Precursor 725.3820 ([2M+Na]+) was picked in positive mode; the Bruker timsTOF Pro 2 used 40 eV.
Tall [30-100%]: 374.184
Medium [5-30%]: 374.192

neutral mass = 351.1947
formula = C21H25N3O2
precursor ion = C42H50N6NaO4+
fragments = 374.184 C21H25N3NaO2+
rdbe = 11
